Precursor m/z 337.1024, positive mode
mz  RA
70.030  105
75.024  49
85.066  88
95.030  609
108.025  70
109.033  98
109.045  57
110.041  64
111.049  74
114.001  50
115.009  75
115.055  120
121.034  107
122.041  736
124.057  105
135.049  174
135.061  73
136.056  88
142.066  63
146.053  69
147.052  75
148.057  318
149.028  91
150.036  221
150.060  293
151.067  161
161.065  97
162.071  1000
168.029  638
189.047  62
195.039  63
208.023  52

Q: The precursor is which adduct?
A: [M+H]+
Q: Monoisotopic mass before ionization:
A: 336.0944
Q: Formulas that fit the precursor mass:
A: C14H11F3N6O (+1.4 ppm), C16H17FN2O3S (+2.2 ppm), C15H19ClF2O4 (+3.4 ppm), C14H14F2N6S (-5.2 ppm), C13H21FN2O3S2 (-7.9 ppm); 94 CHNOPSFCl formulas within 10 ppm
Q: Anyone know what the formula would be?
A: C16H17FN2O3S
Q: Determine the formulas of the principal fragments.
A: 168.029 C8H7FNS+; 162.071 C10H9FN+; 148.057 C9H7FN+; 122.041 C7H5FN+; 95.030 C6H4F+
Q: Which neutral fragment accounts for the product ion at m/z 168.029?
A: C8H11NO3
Q: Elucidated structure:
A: COC(C(=O)Nc1ccc(Oc2nc(C)cs2)c(F)c1)C1CC1
Q: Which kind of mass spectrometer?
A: Bruker timsTOF Pro 2
Q: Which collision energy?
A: 60 eV
Q: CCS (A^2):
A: 184.5
